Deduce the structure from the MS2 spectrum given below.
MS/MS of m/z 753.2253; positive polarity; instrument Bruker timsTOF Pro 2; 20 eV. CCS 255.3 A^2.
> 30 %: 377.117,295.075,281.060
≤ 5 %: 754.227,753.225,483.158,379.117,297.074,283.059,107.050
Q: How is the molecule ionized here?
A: [2M+H]+
Q: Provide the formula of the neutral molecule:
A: C18H20N2O5S
Q: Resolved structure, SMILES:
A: Cc1ccc(C2COCCN2S(=O)(=O)c2ccc3c(c2)C(=O)NCC3)o1
